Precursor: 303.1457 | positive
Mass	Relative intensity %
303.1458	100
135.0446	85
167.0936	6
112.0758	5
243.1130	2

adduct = [M+H]+
formula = C15H18N4O3
smiles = COC1CN(Cc2cccc3c2OCO3)CC1c1c[nH]nn1
instrument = Bruker timsTOF Pro 2
collision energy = 20 eV
ccs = 166.6
